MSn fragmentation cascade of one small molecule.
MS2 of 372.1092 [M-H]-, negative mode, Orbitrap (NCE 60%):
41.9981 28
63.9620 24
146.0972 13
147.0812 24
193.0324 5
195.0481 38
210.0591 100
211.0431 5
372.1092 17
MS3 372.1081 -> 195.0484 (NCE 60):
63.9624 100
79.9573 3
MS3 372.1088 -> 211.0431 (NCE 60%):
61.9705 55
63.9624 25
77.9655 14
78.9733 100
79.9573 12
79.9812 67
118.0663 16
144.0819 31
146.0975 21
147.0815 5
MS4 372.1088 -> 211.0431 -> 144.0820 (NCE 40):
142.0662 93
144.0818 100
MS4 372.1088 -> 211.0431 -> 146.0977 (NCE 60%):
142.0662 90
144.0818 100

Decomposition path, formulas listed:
C17H20F2NO4S- -(C7H9F2NO2)-> C10H11O2S-
- Top-ranked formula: C17H21F2NO4S
- Proposed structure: O=C(NS(=O)(=O)c1ccc2c(c1)CCCC2)C(F)(F)C1CCOCC1
